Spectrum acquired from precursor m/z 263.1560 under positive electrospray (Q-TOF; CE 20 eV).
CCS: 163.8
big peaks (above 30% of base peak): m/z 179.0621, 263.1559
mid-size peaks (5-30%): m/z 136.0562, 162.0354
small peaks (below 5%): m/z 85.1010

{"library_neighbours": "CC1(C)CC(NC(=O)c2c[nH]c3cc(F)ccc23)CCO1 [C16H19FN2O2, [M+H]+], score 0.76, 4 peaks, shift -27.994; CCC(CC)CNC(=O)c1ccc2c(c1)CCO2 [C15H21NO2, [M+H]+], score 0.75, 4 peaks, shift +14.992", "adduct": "[M+H]+", "formula": "C15H19FN2O", "precursor_ion": "C15H20FN2O+", "fragments": "179.0621 C9H8FN2O+, 162.0354 C9H5FNO+, 136.0562 C8H7FN+, 85.1010 C6H13+", "smiles": "c1cc(F)cc2[nH]cc(C(=O)NC(C)C(C)(C)C)c12", "name": "N-(3,3-dimethylbutan-2-yl)-6-fluoro-1H-indole-3-carboxamide"}
